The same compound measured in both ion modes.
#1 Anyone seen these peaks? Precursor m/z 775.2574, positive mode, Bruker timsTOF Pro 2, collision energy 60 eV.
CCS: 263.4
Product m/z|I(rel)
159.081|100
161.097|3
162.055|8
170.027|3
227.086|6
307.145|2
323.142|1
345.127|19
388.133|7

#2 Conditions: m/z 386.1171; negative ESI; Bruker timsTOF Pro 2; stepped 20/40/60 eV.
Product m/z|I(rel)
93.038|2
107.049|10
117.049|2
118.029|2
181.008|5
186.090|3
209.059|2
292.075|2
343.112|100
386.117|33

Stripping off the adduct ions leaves 387.1251 from 775.2574 as [2M+H]+; 387.1244 from 386.1171 as [M-H]-.
1. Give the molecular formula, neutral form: C19H21N3O4S
2. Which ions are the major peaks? from the [2M+H]+ precursor, 388.133 C19H22N3O4S+, 345.127 C18H21N2O3S+, 170.027 C7H8NO2S+, 162.055 C9H8NO2+, 159.081 C11H11O+
3. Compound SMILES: Cc1ccc2c(c1)OC1(C)CC2NC(=O)N1Cc1ccc(S(N)(=O)=O)cc1
